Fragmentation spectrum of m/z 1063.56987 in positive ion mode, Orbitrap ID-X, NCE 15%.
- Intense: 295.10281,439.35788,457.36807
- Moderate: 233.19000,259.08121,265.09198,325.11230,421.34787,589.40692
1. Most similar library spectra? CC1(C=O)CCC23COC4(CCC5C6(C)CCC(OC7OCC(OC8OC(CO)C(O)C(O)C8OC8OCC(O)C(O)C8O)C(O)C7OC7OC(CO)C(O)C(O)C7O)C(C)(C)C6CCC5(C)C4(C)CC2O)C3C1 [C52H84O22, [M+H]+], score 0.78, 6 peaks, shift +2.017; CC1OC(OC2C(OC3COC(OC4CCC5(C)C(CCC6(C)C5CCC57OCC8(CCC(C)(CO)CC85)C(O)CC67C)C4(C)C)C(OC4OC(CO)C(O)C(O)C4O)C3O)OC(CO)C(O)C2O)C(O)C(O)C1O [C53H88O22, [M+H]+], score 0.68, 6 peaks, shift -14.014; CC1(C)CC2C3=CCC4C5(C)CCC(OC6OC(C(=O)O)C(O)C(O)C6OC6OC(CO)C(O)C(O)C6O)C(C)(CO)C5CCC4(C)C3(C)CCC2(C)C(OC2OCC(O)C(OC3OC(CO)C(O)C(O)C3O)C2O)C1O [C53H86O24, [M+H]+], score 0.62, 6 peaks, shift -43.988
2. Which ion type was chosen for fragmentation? [M+H]+
3. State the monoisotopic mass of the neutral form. 1062.5611
4. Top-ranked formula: C52H86O22
5. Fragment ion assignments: 457.36807 C30H49O3+; 439.35788 C30H47O2+; 421.34787 C30H45O+; 295.10281 C11H19O9+; 259.08121 C11H15O7+
6. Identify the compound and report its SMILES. CC1(C)CCC23COC4(CCC5C6(C)CCC(OC7OCC(OC8OC(CO)C(O)C(O)C8OC8OCC(O)C(O)C8O)C(O)C7OC7OC(CO)C(O)C(O)C7O)C(C)(CO)C6CCC5(C)C4(C)CC2O)C3C1
7. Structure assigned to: desglucoanagalloside B
8. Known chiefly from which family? Primulaceae
